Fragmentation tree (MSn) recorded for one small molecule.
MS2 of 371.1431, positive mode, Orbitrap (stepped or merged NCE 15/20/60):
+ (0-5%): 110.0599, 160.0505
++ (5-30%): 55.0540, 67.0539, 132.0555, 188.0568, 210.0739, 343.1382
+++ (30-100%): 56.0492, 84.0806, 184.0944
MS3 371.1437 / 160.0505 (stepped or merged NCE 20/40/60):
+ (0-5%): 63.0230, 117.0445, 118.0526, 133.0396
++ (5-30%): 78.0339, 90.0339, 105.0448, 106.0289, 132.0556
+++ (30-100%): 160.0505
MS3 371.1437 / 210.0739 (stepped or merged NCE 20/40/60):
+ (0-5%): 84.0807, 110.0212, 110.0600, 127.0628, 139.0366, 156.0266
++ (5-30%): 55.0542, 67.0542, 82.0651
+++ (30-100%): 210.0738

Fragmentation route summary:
C15H18F3N6O2+, minus C7H7N5 gives C8H11F3NO2+
{"adduct": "[M+H]+", "formula": "C15H17F3N6O2", "name": "N-[4-(1H-1,2,3,4-tetrazol-1-yl)phenyl]-3-(2,2,2-trifluoroethoxy)piperidine-1-carboxamide", "smiles": "O=C(Nc1ccc(-n2cnnn2)cc1)N1CCCC(OCC(F)(F)F)C1"}
